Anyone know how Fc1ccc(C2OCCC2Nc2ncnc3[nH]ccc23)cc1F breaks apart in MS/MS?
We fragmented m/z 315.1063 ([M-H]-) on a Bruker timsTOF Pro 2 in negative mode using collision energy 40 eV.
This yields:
High (over 30%): 133.051 | Mid (5 to 30%): 91.029	106.040	113.019	132.044	171.067 | Low (up to 5%): 109.011	112.031	130.048	130.051	131.036	131.054	132.058	137.006	193.057	227.087
